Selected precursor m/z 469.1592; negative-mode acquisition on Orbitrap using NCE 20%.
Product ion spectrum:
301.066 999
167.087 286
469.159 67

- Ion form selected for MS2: [M-H]-
- Exact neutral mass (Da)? 470.1664
- Proposed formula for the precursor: C28H25N2O3S-
- Which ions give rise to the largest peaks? 167.087 C13H11-
- Label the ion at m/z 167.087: C13H11-
- Mass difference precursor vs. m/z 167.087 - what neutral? C15H14N2O3S
- What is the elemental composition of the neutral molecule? C28H26N2O3S
- What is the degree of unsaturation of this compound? 17
- Functional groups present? amide, sulfonamide, benzene ring
- Name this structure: 2,2-diphenyl-N-(4-{[(2-phenylethyl)amino]sulfonyl}phenyl)acetamide
- Annotation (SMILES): c1ccc(CCNS(=O)(=O)c2ccc(NC(=O)C(c3ccccc3)c3ccccc3)cc2)cc1
